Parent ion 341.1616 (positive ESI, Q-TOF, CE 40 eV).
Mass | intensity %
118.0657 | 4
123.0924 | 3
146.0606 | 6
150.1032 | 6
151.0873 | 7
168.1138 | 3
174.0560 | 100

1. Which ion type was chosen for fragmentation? [M+H]+
2. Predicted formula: C18H20N4O3
3. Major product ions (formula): 174.0560 C10H8NO2+, 151.0873 C8H11N2O+, 150.1032 C8H12N3+, 146.0606 C9H8NO+, 118.0657 C8H8N+
4. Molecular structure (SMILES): Cn1ccnc1C1OCCC1NC(=O)c1ccc2c(c1)CCC(=O)N2
